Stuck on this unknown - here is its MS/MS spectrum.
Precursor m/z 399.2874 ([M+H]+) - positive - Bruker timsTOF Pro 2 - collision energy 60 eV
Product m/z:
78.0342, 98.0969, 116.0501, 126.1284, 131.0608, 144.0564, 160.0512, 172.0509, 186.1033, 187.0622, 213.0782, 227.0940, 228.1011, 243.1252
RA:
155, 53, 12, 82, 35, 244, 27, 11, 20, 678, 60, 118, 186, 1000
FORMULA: C22H34N6O
GROUPS: tertiary amine; urea; pyridine; piperidine; pyrazole
SMILES: CN(CCC1CCCCN1C)C(=O)Nc1cc(C(C)(C)C)nn1-c1ccccn1
